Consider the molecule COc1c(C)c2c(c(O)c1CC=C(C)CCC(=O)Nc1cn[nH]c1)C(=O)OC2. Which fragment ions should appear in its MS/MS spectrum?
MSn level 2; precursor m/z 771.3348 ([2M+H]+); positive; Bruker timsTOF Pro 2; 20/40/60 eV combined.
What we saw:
{"x": [84.056, 192.113, 368.162, 386.173],
 "int": [23, 40, 127, 999],
 "ann": ["C3H6N3+", "C10H14N3O+", "C20H22N3O4+", "C20H24N3O5+"]}
Collision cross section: 274.1
